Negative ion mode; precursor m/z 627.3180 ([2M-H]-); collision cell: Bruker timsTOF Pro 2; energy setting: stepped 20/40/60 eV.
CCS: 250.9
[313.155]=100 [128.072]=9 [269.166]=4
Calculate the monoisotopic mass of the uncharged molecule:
314.1630
Elemental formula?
C18H22N2O3
Peak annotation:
313.155 C18H21N2O3-, 269.166 C17H21N2O-, 128.072 C6H10NO2-
Present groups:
carboxylic acid; amide; benzene ring; indole; piperidine
Structure, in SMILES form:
O=C(O)C1CCN(C(=O)CCCc2c[nH]c3ccccc23)CC1
